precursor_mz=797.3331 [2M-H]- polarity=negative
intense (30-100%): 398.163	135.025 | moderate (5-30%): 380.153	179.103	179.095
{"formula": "C20H22FN5O3", "precursor_ion": "C40H43F2N10O6-", "rdbe": "12", "smiles": "CN(C)c1cc(N2CC(O)CC2CNC(=O)c2coc3cc(F)ccc23)ncn1", "instrument": "Bruker timsTOF Pro 2", "collision_energy": "60 eV", "ccs": "266.7"}
